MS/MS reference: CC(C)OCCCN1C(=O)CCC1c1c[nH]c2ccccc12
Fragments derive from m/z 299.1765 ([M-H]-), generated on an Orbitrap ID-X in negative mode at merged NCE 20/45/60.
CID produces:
# S, >30%
299.175
# M, 5-30%
156.081, 155.073
# W, <5%
154.065, 182.060, 128.049
